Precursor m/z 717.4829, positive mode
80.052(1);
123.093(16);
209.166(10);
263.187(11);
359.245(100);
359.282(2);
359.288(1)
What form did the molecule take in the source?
[2M+H]+
Formula:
C20H30N4O2
Main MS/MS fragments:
359.245 C20H31N4O2+; 263.187 C14H23N4O+; 123.093 C7H11N2+
Tentative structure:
Cc1n[nH]c(C)c1C(C)C(=O)N1CC2CCC(C1)N2C(=O)C1(C)CCC1
MS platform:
Bruker timsTOF Pro 2
Which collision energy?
60 eV
Collision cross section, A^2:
257.6
